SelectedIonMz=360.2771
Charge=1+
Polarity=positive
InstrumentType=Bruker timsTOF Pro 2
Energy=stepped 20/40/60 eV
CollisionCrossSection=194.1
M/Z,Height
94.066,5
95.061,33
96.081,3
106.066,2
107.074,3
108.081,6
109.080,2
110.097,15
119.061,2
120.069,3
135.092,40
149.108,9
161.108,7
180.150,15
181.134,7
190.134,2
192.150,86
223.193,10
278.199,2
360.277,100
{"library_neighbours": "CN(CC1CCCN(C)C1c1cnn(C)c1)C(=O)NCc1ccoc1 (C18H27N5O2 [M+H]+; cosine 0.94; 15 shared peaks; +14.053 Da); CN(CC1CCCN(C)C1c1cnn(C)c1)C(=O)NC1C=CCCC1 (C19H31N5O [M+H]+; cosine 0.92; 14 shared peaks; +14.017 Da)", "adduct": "[M+H]+", "candidate_formulas": "C17H34FN5O2 (+0.5 ppm), C19H38ClN3O (-1.4 ppm), C20H33N5O (+3.7 ppm), C17H37N5OS (-5.7 ppm), C15H33F4N5 (+7.3 ppm); 9 CHNOPSFCl formulas within 10 ppm", "formula": "C20H33N5O", "rdbe": "7", "groups": "tertiary amine; urea; piperidine; pyrazole", "smiles": "CN(CC1CCCN(C)C1c1cnn(C)c1)C(=O)NCCC1=CCCC1"}
